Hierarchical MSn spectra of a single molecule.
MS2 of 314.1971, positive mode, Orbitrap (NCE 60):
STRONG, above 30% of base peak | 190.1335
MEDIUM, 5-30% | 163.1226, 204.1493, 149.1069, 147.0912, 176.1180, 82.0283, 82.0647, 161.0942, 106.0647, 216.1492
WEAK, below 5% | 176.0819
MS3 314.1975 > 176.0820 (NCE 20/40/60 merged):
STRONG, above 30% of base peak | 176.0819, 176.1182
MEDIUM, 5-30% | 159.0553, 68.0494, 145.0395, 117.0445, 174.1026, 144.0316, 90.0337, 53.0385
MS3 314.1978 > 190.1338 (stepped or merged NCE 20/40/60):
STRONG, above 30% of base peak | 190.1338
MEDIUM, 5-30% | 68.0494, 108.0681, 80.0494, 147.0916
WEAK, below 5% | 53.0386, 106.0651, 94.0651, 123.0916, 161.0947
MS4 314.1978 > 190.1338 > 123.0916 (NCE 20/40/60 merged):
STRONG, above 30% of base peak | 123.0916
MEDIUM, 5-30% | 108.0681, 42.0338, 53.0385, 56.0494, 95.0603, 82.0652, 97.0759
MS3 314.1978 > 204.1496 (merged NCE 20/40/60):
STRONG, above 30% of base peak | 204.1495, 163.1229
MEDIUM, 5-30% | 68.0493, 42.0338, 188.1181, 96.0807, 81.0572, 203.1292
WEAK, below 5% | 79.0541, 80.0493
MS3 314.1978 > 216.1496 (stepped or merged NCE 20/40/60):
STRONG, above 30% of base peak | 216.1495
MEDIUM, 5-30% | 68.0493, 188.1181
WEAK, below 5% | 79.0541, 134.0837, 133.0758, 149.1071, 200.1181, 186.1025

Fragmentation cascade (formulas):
C17H24N5O+ -(C6H8N2O)-> C11H16N3+ -(C4H5N)-> C7H11N2+
C17H24N5O+ -(C5H6N2O)-> C12H18N3+
C17H24N5O+ -(C4H6N2O)-> C13H18N3+
1. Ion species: [M+H]+
2. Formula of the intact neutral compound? C17H23N5O
3. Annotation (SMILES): Cc1nc(C2CC2)nc(N2CCN(Cc3cocn3)CC2)c1C
